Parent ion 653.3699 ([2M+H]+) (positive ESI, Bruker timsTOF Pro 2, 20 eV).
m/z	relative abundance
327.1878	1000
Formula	C17H24F2N2O2
